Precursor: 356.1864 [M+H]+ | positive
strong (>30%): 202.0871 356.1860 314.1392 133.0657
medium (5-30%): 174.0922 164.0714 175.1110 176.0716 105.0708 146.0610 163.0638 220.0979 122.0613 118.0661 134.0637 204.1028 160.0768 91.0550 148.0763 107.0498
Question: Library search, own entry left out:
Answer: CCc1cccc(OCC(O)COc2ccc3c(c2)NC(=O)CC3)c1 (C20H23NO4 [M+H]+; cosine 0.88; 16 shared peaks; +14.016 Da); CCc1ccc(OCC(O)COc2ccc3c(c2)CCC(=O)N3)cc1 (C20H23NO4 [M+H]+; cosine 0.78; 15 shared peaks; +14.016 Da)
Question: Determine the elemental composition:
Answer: C21H25NO4
Question: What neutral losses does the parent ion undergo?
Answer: C3H6 (propene) to 314.1392
Question: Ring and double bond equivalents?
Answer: 10
Question: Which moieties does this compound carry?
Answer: lactam; alcohol; benzene ring
Question: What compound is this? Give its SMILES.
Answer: CC(C)c1ccccc1OCC(O)COc1ccc2c(c1)NC(=O)CC2
Question: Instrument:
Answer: Bruker timsTOF Pro 2
Question: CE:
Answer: stepped 20/40/60 eV
Question: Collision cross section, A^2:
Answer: 180.2
